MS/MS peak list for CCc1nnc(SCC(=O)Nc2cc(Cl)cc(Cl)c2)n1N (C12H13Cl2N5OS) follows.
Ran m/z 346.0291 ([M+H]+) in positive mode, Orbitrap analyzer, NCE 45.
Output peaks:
mz <- c(185.049, 83.060, 157.054, 145.054, 144.046, 56.049, 113.082, 173.987)
intensity <- c(100, 96, 76, 40, 18, 13, 11, 10)
